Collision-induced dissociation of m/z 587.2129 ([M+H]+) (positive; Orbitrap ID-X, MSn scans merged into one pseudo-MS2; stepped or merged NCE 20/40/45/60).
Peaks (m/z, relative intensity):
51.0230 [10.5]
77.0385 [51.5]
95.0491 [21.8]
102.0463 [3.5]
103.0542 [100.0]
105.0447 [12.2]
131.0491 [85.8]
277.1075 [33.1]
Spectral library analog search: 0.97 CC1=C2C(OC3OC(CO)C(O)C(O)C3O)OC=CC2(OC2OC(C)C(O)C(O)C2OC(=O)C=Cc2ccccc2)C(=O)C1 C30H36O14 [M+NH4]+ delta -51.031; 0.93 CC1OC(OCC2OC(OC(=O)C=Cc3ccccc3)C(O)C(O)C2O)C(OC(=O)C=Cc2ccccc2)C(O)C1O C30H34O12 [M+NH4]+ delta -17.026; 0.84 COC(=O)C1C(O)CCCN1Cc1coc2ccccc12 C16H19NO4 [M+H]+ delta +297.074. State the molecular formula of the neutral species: C30H34O12. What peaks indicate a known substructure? 77.0385 = phenyl. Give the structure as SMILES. CC1OC(OCC2OC(OC(=O)C=Cc3ccccc3)C(O)C(O)C2O)C(O)C(OC(=O)C=Cc2ccccc2)C1O.
